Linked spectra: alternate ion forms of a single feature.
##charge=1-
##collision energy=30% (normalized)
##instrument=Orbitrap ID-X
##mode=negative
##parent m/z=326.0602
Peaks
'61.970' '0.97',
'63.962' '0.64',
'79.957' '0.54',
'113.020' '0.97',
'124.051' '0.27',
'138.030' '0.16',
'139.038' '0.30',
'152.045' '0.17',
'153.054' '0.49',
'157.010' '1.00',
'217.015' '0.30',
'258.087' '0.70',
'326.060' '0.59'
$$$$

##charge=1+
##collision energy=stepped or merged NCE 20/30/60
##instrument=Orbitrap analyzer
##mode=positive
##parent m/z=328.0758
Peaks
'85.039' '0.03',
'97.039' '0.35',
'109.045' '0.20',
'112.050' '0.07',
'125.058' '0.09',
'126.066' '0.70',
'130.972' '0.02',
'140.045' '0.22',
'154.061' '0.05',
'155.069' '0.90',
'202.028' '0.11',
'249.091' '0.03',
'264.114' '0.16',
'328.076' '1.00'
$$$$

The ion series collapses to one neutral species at 327.0675 from 326.0602 as [M-H]-; 327.0685 from 328.0758 as [M+H]+.
What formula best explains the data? C13H14FN3O4S
Which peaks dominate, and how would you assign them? from the [M+H]+ precursor, 155.069 C6H9N3O2+; 140.045 C5H6N3O2+; 126.066 C5H8N3O+; 109.045 C7H6F+; 97.039 C4H5N2O+
Canonical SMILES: COc1ncc(NS(=O)(=O)Cc2ccccc2F)c(OC)n1
